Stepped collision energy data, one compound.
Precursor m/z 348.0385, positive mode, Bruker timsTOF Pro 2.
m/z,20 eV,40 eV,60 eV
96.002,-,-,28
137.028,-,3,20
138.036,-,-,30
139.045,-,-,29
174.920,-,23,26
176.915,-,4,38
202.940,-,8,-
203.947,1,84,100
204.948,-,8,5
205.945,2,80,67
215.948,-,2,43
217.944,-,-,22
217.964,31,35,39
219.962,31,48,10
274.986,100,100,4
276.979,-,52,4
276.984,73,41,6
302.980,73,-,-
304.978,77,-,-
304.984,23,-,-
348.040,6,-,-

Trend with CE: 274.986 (C9H12BrN2OS+) dominant early, 203.947 (C6H7BrNS+) dominant late.
How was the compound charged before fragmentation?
[M+H]+
Write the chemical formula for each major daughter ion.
302.980 C10H12BrN2O2S+, 274.986 C9H12BrN2OS+, 217.964 C7H9BrNS+, 215.948 C7H7BrNS+, 203.947 C6H7BrNS+, 174.920 C5H4BrS+, 139.045 C7H9NS+, 138.036 C7H8NS+
Provide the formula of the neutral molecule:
C12H18BrN3O2S
Write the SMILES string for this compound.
O=C(C(c1cc(Br)cs1)N(C)C)N(C)CC(=O)NC
